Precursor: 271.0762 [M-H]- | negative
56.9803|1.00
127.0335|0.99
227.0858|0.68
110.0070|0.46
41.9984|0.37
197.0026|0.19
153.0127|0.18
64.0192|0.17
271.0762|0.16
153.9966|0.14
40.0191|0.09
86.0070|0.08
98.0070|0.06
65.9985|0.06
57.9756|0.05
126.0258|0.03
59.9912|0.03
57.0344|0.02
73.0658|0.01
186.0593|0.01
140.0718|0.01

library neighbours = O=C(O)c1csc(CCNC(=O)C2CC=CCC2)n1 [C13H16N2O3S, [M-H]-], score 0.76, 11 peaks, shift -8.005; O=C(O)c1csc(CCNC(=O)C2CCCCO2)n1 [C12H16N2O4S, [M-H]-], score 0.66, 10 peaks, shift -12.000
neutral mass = 272.0831
formula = C11H16N2O4S
fragments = 227.0858 C10H15N2O2S-; 127.0335 C5H7N2S-; 110.0070 C5H4NS-
smiles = CC(C)(C)OC(=O)NCCc1nc(C(=O)O)cs1
instrument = Orbitrap ID-X, MSn scans merged into one pseudo-MS2
collision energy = stepped or merged NCE 15/20/40/60
